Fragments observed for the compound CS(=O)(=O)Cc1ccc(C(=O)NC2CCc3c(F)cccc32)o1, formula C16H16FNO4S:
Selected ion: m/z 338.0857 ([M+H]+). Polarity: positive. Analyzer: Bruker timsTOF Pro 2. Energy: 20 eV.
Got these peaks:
124.040 100
135.061 65
187.006 4
204.033 36
206.030 3
